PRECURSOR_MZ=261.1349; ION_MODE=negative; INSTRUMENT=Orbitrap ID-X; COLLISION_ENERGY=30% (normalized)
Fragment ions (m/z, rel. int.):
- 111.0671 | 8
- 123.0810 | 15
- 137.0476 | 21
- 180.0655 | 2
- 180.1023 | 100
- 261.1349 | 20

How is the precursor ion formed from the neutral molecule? [M-H]-
Formula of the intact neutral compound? C13H18N4O2
Canonical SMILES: Cc1oc(C(C)C)cc1C(=O)N(C)Cc1ncn[nH]1
